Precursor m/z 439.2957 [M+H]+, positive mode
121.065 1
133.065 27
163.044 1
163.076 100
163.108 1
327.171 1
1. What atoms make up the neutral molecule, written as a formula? C27H38N2O3
2. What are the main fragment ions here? 163.076 C10H11O2+, 133.065 C9H9O+
3. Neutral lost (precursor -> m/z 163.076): C17H28N2O
4. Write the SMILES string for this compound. CCCC(N(NC(=O)c1cccc(OC)c1CC)C(=O)c1cc(C)cc(C)c1)C(C)(C)C
5. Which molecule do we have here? Veledimex
6. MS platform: Orbitrap ID-X
7. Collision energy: 20% (normalized)
